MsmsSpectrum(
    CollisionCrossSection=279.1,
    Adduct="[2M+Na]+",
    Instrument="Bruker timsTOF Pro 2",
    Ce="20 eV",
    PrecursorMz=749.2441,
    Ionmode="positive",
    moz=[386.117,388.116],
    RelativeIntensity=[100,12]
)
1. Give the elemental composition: C18H17N7S
2. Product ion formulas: 386.117 C18H17N7NaS+
